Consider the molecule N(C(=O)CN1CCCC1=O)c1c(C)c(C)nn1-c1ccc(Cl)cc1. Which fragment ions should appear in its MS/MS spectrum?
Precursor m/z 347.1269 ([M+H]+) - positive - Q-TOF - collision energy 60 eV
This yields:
Product m/z	I(rel)
70.066	22.1
98.061	100.0
111.000	6.9
119.074	4.2
126.011	7.5
130.065	3.9
131.061	4.5
137.015	5.6
145.077	35.4
146.084	33.6
152.026	10.1
154.043	11.7
164.027	27.7
166.029	11.9
167.037	11.7
168.034	5.2
198.103	7.2
205.053	6.5
206.055	5.5
222.080	18.2
Collision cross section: 180.2
